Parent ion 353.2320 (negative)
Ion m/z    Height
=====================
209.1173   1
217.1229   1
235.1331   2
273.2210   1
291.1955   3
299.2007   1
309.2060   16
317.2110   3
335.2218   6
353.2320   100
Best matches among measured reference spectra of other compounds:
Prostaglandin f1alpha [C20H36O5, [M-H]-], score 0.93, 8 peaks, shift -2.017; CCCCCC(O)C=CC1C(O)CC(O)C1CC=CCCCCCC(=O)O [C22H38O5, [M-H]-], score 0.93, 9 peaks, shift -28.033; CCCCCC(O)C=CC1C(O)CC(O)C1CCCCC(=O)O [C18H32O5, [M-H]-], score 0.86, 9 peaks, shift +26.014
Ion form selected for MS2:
[M-H]-
State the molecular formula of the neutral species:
C20H34O5
Assigned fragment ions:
335.2218 C20H31O4-, 309.2060 C18H29O4-, 291.1955 C18H27O3-
What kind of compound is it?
Eicosanoids
Which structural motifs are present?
carboxylic acid; alcohol
Deduced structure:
O=C(O)CCCC=CCC1C(O)CC(O)C1C=CC(O)CCCCC
Compound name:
(Z)-7-[(1R,3R,5S)-3,5-dihydroxy-2-[(E,3S)-3-hydroxyoct-1-enyl]cyclopentyl]hept-5-enoic acid
Has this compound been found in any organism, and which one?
Larix sibirica, Homo sapiens and others
Which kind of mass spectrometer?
Orbitrap ID-X
Collision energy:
NCE 20%
